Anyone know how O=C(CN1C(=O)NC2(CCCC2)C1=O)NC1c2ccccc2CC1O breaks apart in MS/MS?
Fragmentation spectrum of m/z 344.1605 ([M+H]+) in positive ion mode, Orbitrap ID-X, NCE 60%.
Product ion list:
- HIGH (>30%): 105.070, 115.054, 133.065, 139.086
- MID (5-30%): 55.018, 67.054, 79.054, 82.065, 91.054, 95.049, 96.081, 103.054, 110.060, 132.081, 167.081, 185.092
